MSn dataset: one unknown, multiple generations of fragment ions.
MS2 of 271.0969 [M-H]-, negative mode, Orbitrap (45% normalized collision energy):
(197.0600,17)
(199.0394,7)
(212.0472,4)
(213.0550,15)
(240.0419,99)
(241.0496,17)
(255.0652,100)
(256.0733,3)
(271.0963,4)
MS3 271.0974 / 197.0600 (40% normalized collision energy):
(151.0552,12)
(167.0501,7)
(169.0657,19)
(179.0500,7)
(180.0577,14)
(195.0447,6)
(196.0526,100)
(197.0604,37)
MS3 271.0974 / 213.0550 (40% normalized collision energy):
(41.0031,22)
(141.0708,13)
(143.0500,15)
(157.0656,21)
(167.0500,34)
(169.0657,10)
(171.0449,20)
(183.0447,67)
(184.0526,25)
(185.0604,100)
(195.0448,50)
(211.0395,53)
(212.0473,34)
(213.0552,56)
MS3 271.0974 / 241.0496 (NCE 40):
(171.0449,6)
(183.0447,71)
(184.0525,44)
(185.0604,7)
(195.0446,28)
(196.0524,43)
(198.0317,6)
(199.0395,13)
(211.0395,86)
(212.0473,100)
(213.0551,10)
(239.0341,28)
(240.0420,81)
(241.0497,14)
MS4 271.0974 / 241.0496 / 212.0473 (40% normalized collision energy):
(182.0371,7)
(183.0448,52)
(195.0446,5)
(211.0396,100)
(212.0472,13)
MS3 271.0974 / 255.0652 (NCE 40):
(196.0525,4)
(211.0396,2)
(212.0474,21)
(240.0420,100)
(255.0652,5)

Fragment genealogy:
C16H15O4-, minus C3H6O2 gives C13H9O2-
C16H15O4-, minus C3H6O gives C13H9O3-
C16H15O4-, minus C2H6 gives C14H9O4-, minus CHO gives C13H8O3-
C16H15O4-, minus CH4 gives C15H11O4-
1. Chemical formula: C16H16O4
2. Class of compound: Phenylpropanoids and polyketides / Stilbenes
3. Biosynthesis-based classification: Shikimates and Phenylpropanoids > Stilbenoids > Monomeric stilbenes
4. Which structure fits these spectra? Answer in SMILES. COc1cc(C=Cc2ccc(O)c(O)c2)cc(OC)c1
5. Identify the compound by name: 3'-Hydroxypterostilbene
6. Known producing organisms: Sphaerophysa salsula
